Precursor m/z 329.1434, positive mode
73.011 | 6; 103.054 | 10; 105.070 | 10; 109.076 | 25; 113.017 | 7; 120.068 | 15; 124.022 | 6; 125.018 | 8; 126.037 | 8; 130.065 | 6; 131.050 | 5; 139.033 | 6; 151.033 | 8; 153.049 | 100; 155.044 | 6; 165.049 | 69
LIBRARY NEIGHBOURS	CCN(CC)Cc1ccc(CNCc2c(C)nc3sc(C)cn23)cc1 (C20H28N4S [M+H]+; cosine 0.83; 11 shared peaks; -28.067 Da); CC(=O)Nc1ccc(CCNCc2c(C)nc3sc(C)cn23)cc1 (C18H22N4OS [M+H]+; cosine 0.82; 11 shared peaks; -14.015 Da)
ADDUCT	[M+H]+
CANDIDATE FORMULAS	C17H20N4OS (+1.0 ppm), C13H23ClF2N2O3 (-1.2 ppm), C12H24O10 (-2.5 ppm), C17H17FN4O2 (+7.8 ppm); 48 CHNOPSFCl formulas within 10 ppm
FORMULA	C17H20N4OS
FRAGMENTS	165.049 C8H9N2S+, 153.049 C7H9N2S+, 151.033 C7H7N2S+, 139.033 C6H7N2S+, 131.050 C9H7O+, 130.065 C9H8N+, 105.070 C8H9+, 103.054 C8H7+
GROUPS	amide; secondary amine; benzene ring; imidazole; thiazole
SMILES	Cc1cn2c(CNCCc3cccc(C(N)=O)c3)c(C)nc2s1
INSTRUMENT	Bruker timsTOF Pro 2
COLLISION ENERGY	60 eV
CCS	164.8
